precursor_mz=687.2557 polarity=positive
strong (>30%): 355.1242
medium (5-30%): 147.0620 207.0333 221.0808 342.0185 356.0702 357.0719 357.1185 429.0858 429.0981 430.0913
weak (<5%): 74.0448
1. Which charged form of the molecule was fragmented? [2M+Na]+
2. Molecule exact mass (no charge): 332.1336
3. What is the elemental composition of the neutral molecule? C18H18F2N2O2
4. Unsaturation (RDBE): 10
5. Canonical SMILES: C#CC1CCCN(C(=O)C2CC(=O)N(c3ccc(F)c(F)c3)C2)C1
6. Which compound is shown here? 1-(3,4-difluorophenyl)-4-(3-ethynylpiperidine-1-carbonyl)pyrrolidin-2-one
7. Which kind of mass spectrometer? Bruker timsTOF Pro 2
8. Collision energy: 40 eV
9. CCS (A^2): 244.9
